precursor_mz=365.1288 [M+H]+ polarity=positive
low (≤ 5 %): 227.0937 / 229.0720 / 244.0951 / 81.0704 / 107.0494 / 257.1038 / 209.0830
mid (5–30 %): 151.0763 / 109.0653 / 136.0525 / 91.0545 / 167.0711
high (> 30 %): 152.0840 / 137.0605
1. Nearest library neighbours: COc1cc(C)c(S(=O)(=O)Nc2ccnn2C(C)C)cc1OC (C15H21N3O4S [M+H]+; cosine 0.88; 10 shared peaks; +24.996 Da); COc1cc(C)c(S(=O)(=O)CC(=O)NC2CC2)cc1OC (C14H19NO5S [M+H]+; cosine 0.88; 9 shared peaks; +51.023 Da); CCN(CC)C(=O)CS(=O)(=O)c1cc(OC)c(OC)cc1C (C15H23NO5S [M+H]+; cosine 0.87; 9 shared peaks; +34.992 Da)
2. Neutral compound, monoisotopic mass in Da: 364.1205
3. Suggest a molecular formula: C16H20N4O4S
4. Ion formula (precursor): C16H21N4O4S+
5. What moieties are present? methoxy; nitrile; sulfonamide; benzene ring; pyrazole
6. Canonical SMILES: COc1cc(C)c(S(=O)(=O)Nc2nn(C(C)C)cc2C#N)cc1OC
7. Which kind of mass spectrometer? Bruker timsTOF Pro 2
8. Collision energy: 40 eV
9. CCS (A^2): 189.7
